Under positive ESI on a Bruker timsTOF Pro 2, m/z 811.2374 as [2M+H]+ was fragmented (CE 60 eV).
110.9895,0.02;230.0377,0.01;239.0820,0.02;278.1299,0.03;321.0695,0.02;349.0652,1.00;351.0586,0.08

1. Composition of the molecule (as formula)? C22H19N3O3S
2. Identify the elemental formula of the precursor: C44H39N6O6S2+
3. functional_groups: amide, benzene ring, thiophene
4. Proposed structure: O=C(Nc1cccc(C(=O)NC2CC2)c1)c1ccc(NC(=O)c2cccs2)cc1
